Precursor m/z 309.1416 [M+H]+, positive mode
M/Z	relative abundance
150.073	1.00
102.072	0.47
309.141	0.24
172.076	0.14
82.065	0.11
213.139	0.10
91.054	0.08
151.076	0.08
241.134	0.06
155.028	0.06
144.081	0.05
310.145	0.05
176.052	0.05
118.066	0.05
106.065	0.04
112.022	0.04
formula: C16H18F2N2O2
precursor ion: C16H19F2N2O2+
fragments: 213.139 C14H17N2+, 172.076 C11H10NO+, 150.073 C6H10F2NO+, 144.081 C10H10N+, 118.066 C8H8N+, 102.072 C5H9FN+, 91.054 C7H7+, 82.065 C5H8N+
rdbe: 8
name: 5-{[(3S)-3-(difluoromethoxy)pyrrolidin-1-yl]methyl}-3-(4-methylphenyl)-1,2-oxazole
smiles: Cc1ccc(-c2cc(CN3CCC(OC(F)F)C3)on2)cc1
instrument: Bruker timsTOF Pro 2
collision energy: 20/40/60 eV combined
ccs: 177.9
